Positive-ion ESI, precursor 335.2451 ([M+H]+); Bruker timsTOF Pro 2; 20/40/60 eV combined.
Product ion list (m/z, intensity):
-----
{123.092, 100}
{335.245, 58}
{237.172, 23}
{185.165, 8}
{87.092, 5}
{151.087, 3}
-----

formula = C18H30N4O2
smiles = Cc1n[nH]c(C)c1C(C)C(=O)N1CCN(C(=O)CCC(C)C)CC1
